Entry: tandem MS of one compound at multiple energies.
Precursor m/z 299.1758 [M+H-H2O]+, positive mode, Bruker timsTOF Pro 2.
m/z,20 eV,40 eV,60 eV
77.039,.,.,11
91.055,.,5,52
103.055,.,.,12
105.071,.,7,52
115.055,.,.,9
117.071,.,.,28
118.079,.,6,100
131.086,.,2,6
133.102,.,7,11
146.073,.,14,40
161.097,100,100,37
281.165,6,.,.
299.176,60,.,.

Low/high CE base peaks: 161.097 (C11H13O+) / 118.079 (C9H10+).
Top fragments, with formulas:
161.097 C11H13O+; 146.073 C10H10O+; 133.102 C10H13+; 118.079 C9H10+; 117.071 C9H9+; 77.039 C6H5+
Molecular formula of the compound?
C18H24N2O3
SMILES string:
C#CCC(CO)NC(=O)CNC(=O)c1ccc(C(C)(C)C)cc1
